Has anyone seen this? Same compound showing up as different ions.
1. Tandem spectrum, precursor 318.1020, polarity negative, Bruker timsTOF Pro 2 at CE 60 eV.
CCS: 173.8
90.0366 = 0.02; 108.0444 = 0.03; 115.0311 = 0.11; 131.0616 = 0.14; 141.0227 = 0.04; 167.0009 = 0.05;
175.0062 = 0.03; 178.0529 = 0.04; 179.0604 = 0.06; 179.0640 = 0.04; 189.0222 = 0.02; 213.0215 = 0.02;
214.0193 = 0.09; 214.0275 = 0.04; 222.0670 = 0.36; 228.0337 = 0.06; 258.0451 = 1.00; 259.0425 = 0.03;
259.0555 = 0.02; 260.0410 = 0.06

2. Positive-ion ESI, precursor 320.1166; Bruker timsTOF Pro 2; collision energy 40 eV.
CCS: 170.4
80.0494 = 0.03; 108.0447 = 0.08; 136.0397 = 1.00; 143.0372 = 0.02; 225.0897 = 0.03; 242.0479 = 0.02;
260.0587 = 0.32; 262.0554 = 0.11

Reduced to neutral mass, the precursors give 319.1093 from 318.1020 as [M-H]-; 319.1093 from 320.1166 as [M+H]+.
FORMULA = C16H18ClN3O2
FRAGMENTS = from the [M-H]- precursor, 258.0451 C13H9ClN3O-, 222.0670 C13H8N3O-, 214.0193 C11H5ClN3-, 179.0604 C12H7N2-, 131.0616 C8H7N2-
SMILES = Cc1ccc(C(=O)Nc2cccc(Cl)c2NC(C)C)c(=O)[nH]1
